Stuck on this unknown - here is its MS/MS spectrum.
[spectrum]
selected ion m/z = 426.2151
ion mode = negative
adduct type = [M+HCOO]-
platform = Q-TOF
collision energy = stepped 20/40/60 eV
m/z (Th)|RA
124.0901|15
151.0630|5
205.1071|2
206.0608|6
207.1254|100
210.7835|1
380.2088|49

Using [M+HCOO]-, the arithmetic 426.2151 - 44.9982 gives 381.2169 Da for M.
Of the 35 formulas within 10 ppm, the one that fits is C21H27N5O2 (+1.1 ppm, RDBE 11).
Sub-formulas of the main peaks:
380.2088 C21H26N5O2-, loss of formic acid from the adduct (CH2O2)
207.1254 C10H15N4O-, loss of C12H13NO3
Q: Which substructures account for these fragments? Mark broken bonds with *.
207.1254 *N1CCC(Nc2nccc(OC)n2)CC1
So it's C1CC1C(NC(=O)N1CCC(Nc2nccc(OC)n2)CC1)c1ccccc1, which fits C21H27N5O2.
